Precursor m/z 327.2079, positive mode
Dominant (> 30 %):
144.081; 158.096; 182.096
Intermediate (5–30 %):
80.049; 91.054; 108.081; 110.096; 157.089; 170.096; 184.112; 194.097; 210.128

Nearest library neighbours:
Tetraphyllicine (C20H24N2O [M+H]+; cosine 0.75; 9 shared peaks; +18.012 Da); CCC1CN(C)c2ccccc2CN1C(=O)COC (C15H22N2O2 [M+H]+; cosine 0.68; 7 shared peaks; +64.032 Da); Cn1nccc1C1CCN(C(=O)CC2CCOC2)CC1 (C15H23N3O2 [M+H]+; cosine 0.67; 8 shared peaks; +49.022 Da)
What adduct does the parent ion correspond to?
[M+H]+
Formula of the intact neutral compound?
C20H26N2O2
Which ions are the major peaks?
210.128 C15H16N+, 194.097 C14H12N+, 184.112 C13H14N+, 182.096 C13H12N+, 170.096 C12H12N+, 158.096 C11H12N+, 157.089 C11H11N+, 144.081 C10H10N+
What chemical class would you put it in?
Ajmaline-sarpagine alkaloids
What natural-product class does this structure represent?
Alkaloids > Tryptophan alkaloids > Corynanthe type
functional_groups:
alcohol, tertiary amine, aniline nitrogen, benzene ring, piperidine
Name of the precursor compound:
(+)-Ajmaline
Candidate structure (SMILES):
CCC1C2CC3C4N(C)c5ccccc5C45CC(C2C5O)N3C1O
Associated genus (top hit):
Rauvolfia
Which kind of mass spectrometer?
Orbitrap ID-X
Energy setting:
NCE 60
